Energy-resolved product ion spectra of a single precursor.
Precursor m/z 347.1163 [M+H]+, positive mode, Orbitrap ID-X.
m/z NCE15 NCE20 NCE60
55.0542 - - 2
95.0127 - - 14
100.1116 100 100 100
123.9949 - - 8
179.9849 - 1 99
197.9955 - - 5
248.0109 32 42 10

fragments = 248.0109 C12H7ClNO3+, 179.9849 C8H3ClNO2+, 100.1116 C6H14N+, 95.0127 C5H3O2+
formula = C18H19ClN2O3
smiles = CC1CCN(C(=O)c2cc(Cl)ccc2NC(=O)c2ccco2)CC1
name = N-{4-chloro-2-[(4-methyl-1-piperidinyl)carbonyl]phenyl}-2-furamide
